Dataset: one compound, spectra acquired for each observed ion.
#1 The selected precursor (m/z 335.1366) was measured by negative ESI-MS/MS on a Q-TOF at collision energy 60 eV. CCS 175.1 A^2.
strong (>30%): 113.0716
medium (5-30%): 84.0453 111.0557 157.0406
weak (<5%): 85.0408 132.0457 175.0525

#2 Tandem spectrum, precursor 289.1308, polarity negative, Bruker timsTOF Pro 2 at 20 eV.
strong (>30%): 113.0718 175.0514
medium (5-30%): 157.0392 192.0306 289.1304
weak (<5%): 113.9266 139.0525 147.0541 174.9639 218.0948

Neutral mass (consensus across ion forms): 290.1384 from 335.1366 as [M+HCOO]-; 290.1381 from 289.1308 as [M-H]-
1. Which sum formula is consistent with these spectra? C14H18N4O3
2. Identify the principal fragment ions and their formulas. from the [M+HCOO]- precursor, 157.0406 C9H5N2O-, 132.0457 C8H6NO-, 113.0716 C5H9N2O-, 111.0557 C5H7N2O-, 84.0453 C4H6NO-
3. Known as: N-[(3-carbamoylphenyl)methyl]-5-oxo-1,4-diazepane-1-carboxamide
4. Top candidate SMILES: NC(=O)c1cccc(CNC(=O)N2CCNC(=O)CC2)c1
